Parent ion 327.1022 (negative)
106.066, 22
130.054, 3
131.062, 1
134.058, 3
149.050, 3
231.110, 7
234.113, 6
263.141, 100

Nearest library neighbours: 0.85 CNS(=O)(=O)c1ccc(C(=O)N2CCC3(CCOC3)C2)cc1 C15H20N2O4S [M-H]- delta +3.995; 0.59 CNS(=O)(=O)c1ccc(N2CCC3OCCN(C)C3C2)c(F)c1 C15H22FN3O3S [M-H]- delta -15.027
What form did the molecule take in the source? [M-H]-
Formula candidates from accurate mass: C10H16F4N6S (+0.5 ppm), C14H20N2O5S (+0.6 ppm), C17H16F4O2 (+2.5 ppm); 70 CHNOPSFCl formulas within 10 ppm
MolecularFormula: C14H20N2O5S
What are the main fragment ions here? 234.113 C13H16NO3-; 106.066 C7H8N-
Can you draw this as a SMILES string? CNS(=O)(=O)c1ccc(C(=O)N2CCOC(COC)C2)cc1
Instrument: Bruker timsTOF Pro 2
Energy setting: 40 eV
CCS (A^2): 182.2
